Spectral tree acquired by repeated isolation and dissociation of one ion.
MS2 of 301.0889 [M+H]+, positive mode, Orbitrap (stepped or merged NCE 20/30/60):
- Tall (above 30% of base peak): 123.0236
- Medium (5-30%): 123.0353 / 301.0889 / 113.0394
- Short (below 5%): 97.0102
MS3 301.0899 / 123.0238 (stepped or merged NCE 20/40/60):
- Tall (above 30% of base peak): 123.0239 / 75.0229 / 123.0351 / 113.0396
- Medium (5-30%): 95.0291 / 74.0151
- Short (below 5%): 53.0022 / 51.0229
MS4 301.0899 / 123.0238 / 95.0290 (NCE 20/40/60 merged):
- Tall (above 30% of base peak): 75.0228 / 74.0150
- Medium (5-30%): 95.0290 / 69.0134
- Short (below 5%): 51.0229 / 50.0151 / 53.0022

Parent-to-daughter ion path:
C15H11F2N4O+, minus C8H7FN4 gives C7H4FO+, minus CO gives C6H4F+
FORMULA: C15H10F2N4O
SMILES: Nc1nc(-c2ccc(F)cc2)nn1C(=O)c1ccc(F)cc1
